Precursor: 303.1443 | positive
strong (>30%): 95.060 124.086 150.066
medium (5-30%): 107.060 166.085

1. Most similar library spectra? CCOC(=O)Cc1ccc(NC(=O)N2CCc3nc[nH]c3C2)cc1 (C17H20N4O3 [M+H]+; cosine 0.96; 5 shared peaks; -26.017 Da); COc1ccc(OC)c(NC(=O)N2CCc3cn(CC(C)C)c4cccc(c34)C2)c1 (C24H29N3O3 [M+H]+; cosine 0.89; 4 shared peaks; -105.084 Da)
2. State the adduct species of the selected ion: [M+H]+
3. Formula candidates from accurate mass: C14H22O7 (+1.6 ppm), C15H18N4O3 (-2.9 ppm), C14H26Cl2F2 (-3.1 ppm), C7H20ClFN8O2 (-3.8 ppm); 17 CHNOPSFCl formulas within 5 ppm
4. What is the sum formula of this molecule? C15H18N4O3
5. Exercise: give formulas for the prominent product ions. 150.066 C7H8N3O+, 124.086 C6H10N3+, 107.060 C6H7N2+, 95.060 C5H7N2+
6. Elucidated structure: COc1ccc(NC(=O)N2CCc3nc[nH]c3C2)cc1OC
7. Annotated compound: N-(3,4-DIMETHOXYPHENYL)-1H,4H,5H,6H,7H-IMIDAZO[4,5-C]PYRIDINE-5-CARBOXAMIDE
8. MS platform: Orbitrap ID-X
9. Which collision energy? NCE 30%
